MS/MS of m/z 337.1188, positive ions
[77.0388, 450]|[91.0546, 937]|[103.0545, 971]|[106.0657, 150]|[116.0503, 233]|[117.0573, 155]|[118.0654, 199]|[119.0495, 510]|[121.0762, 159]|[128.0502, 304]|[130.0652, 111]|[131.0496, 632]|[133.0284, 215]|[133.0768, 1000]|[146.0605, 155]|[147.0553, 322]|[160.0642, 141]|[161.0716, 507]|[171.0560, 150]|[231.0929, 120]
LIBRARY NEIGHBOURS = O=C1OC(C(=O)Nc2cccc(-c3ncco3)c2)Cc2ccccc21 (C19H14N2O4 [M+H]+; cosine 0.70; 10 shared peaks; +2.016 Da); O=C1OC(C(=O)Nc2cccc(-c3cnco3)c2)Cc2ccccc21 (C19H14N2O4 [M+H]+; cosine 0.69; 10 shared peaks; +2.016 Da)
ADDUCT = [M+H]+
NEUTRAL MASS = 336.1110
CANDIDATE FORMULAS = C19H16N2O4 (+1.5 ppm), C11H20F4N2O3S (-4.6 ppm), C14H16F4N2O3 (+5.4 ppm), C17H15F3N2O2 (+8.8 ppm), C10H23F2N2O4PS (+9.2 ppm); 79 CHNOPSFCl formulas within 10 ppm
FORMULA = C19H16N2O4
FRAGMENTS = 133.0768 C8H9N2+; 131.0496 C9H7O+; 119.0495 C8H7O+; 103.0545 C8H7+; 91.0546 C7H7+
DIAGNOSTIC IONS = 91.0546 = benzyl/tropylium; 77.0388 = phenyl
GROUPS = lactone; amide; lactam; benzene ring
SMILES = O=C1CCc2cc(NC(=O)C3Cc4ccccc4C(=O)O3)ccc2N1
NAME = 1-oxo-N-(2-oxo-1,2,3,4-tetrahydroquinolin-6-yl)-3,4-dihydro-1H-2-benzopyran-3-carboxamide
INSTRUMENT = Bruker timsTOF Pro 2
COLLISION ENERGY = 60 eV
CCS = 191.5
